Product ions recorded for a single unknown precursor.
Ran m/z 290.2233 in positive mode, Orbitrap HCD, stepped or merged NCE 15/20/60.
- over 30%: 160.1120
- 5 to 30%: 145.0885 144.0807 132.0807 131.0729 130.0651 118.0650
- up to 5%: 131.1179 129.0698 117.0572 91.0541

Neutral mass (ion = [M+H]+): 290.2233 - 1.0073 = 289.2160 Da.
Within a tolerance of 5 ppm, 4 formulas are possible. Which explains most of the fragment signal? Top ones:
C14H28FN3O2 -1.8 ppm, 1%
C17H27N3O +2.1 ppm, 100%
C15H32NO2P -3.6 ppm, 0%
C17H27N3O is favoured by the fragmentation data (+2.1 ppm; RDBE 6).
Major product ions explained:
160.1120 C11H14N+, loss of C6H14N2O
145.0885 C10H11N+, loss of C7H17N2O
132.0807 C9H10N+, loss of C8H18N2O
131.0729 C9H9N+, loss of C8H19N2O
118.0650 C8H8N+, loss of C9H20N2O
Note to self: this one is CC(C)NC(=O)CCNC1CCCN(C)c2ccccc21, C17H27N3O.
